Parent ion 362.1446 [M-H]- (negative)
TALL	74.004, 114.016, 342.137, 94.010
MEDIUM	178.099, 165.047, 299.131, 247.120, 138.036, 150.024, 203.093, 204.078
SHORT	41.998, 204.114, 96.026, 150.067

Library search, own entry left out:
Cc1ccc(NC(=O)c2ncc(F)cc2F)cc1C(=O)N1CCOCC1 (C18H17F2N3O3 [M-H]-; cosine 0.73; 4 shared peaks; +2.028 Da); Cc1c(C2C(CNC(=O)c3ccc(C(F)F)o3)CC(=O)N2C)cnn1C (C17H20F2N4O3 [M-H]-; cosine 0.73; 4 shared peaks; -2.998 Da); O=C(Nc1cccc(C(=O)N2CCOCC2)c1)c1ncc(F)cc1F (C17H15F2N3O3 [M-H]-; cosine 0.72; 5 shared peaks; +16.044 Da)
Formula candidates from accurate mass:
C21H27Cl2N (-0.5 ppm), C9H26FN7O3S2 (-1.1 ppm), C17H19F2N5O2 (+3.3 ppm), C10H22N9O4P (-3.7 ppm), C17H27F2NOS2 (+4.6 ppm); 36 CHNOPSFCl formulas within 5 ppm
Formula:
C17H19F2N5O2
Propose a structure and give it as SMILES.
CCn1nc2c(cc1=O)CN(C(=O)NC(C)c1c(F)cncc1F)CC2
MS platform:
Orbitrap ID-X, MSn scans merged into one pseudo-MS2
Energy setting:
merged NCE 15/20/40/60
